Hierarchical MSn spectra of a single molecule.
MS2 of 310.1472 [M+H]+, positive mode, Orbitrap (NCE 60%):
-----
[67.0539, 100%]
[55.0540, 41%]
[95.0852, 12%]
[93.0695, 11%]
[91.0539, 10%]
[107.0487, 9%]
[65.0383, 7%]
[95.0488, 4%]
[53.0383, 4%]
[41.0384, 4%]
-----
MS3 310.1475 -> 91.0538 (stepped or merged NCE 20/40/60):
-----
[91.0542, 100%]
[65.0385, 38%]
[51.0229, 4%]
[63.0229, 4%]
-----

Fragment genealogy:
C16H24NO3S+ -(C9H17NO3S)-> C7H7+
- Which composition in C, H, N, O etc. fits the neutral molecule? C16H23NO3S
- Give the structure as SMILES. O=S(=O)(CCO)c1ccc(CNC2CCC23CCC3)cc1
